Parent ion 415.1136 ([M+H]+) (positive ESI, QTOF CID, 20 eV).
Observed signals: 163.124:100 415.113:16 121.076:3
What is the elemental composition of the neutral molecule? C20H23BrN4O. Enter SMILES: CC(C)n1cc2c(n1)C(NC(=O)Cc1c[nH]c3cc(Br)ccc13)CCC2.
